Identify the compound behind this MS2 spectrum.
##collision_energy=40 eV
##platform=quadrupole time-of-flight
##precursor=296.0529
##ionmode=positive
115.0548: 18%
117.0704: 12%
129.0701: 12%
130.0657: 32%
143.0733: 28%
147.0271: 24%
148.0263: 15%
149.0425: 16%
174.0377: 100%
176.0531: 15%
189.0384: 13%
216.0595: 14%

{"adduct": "[M+H]+", "formula": "C12H13N3O2S2", "smiles": "c1(C2(c3ccccc3)CC2)nnc(NS(C)(=O)=O)s1"}
